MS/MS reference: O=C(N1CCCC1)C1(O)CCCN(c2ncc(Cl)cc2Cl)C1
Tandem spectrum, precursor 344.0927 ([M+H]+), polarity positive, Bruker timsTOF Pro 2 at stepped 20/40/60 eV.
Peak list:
(72.0818, 8) (98.0604, 18) (111.9954, 3) (145.9562, 8) (161.9752, 3) (174.9828, 100) (188.9986, 9) (227.0144, 10) (245.0246, 95) (255.0094, 13) (273.0199, 44) (344.0934, 60)
CCS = 174.4
